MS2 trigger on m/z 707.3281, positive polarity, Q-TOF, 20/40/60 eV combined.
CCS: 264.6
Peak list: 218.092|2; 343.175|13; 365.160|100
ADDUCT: [2M+Na]+
FORMULA: C18H22N4O3
SMILES: COC(=O)C1CCc2nnc(C(=O)Nc3ccc(C)c(C)c3)n2CC1
NAME: methyl 3-[(3,4-dimethylphenyl)carbamoyl]-5H,6H,7H,8H,9H-[1,2,4]triazolo[4,3-a]azepine-7-carboxylate
